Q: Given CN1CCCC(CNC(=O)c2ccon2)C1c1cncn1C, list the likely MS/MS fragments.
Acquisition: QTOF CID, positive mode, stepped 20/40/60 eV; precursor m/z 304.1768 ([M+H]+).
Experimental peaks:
BEGIN PEAKS
#1 304.1772 / 999 "C15H22N5O2+"
#2 273.1354 / 564 "C14H17N4O2+"
#3 110.0973 / 547 "C7H12N+"
#4 95.0628 / 239 "C5H7N2+"
#5 204.1141 / 168 "C11H14N3O+"
#6 192.1502 / 161 "C11H18N3+"
#7 83.0614 / 149 "C4H7N2+"
#8 161.1083 / 103 "C10H13N2+"
#9 123.0926 / 91 "C7H11N2+"
#10 135.0927 / 87 "C8H11N2+"
#11 222.1246 / 85 "C11H16N3O2+"
#12 147.0927 / 83 "C9H11N2+"
END PEAKS
